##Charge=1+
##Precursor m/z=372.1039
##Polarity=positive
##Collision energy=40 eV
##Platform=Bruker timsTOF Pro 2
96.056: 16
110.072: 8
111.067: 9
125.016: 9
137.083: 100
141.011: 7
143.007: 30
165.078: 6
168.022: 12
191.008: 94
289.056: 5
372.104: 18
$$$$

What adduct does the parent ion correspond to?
[M+H]+
Neutral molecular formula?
C15H16ClF2N5O2
Which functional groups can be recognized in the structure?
amide, secondary amine, benzene ring, aryl chloride
Top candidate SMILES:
Cc1nnc2n1CC(C(=O)NCc1c(Cl)cccc1OC(F)F)NC2
